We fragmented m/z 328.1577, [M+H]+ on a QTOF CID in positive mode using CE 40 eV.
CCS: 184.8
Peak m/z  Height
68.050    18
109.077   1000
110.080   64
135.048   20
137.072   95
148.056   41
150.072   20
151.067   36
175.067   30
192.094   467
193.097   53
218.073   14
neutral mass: 327.1495
fragments: 192.094 C10H11FN3+, 137.072 C7H9N2O+
formula: C17H18FN5O
rdbe: 11
groups: amide; benzene ring; pyrazole; aryl fluoride
name: 2-(3,5-dimethyl-1H-pyrazol-4-yl)-N-[1-(3-fluorophenyl)-5-methyl-1H-pyrazol-3-yl]acetamide
smiles: Cc1n[nH]c(C)c1CC(=O)Nc1cc(C)n(-c2cccc(F)c2)n1
